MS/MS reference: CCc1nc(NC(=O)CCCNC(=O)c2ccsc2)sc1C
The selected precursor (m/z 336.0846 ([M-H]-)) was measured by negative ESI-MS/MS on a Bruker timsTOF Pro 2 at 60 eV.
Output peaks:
82.029 <11%>[C4H4NO-] 82.997 <67%>[C4H3S-] 112.010 <100%>[C4H4N2S-] 114.039 <3%>[C5H8NS-] 126.002 <2%>[C5H4NOS-] 126.025 <9%>[C5H6N2S-] 166.033 <4%>[C8H8NOS-]
